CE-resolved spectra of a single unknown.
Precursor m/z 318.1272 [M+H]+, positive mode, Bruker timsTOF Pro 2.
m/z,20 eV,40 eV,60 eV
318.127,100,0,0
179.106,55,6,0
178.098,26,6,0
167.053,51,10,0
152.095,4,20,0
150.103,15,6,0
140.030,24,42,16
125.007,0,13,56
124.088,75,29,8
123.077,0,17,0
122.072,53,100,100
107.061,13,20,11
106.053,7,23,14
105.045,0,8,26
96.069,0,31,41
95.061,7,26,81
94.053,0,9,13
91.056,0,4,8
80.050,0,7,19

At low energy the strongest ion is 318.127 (C16H20N3O2S+), but at high energy 122.072 (C6H8N3+) outgrows it.
{"fragments": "178.098 C9H12N3O+, 167.053 C9H11OS+, 150.103 C8H12N3+, 125.007 C6H5OS+, 124.088 C6H10N3+, 122.072 C6H8N3+, 107.061 C6H7N2+, 106.053 C6H6N2+", "formula": "C16H19N3O2S", "smiles": "CSc1ccc(OC(C)C(=O)N2CCc3[nH]ncc3C2)cc1"}
